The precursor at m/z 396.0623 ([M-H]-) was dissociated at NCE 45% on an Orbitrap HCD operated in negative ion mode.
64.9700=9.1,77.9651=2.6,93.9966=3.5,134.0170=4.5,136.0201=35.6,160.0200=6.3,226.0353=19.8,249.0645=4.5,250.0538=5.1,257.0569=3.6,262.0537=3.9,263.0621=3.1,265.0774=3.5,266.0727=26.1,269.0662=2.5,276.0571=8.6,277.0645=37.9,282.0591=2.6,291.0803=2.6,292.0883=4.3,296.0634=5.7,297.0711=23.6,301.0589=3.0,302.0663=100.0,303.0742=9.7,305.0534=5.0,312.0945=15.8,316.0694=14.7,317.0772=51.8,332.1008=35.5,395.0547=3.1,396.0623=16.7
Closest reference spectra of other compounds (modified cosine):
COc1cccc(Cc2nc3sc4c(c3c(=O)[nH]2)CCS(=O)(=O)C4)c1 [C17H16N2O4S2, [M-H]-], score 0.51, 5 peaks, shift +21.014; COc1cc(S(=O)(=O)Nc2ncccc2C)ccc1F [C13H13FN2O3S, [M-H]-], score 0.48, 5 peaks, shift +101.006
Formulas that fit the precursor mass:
C9H13ClF5N7O3 (+1.8 ppm), C12H17FN3O9P (+2.3 ppm), C17H14F3N3O3S (-3.1 ppm), C15H13F6N3OS (+3.1 ppm), C13H17ClF5NO5 (-4.9 ppm); 102 CHNOPSFCl formulas within 5 ppm
Molecular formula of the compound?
C17H14F3N3O3S
Which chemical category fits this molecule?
Organoheterocyclic compounds > Azoles > Pyrazoles
Any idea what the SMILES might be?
COc1ccc(-c2cc(C(F)F)nn2-c2ccc(S(N)(=O)=O)cc2)cc1F
Known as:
Deracoxib
